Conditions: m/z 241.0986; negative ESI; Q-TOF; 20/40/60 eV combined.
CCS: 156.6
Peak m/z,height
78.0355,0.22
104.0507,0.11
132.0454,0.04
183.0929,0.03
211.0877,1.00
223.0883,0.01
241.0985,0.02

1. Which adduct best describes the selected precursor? [M-H]-
2. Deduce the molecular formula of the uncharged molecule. C14H14N2O2
3. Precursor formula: C14H13N2O2-
4. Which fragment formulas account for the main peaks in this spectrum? 211.0877 C13H11N2O-, 104.0507 C7H6N-, 78.0355 C5H4N-
5. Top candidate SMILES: c1(C(CO)NC(=O)c2ccncc2)ccccc1
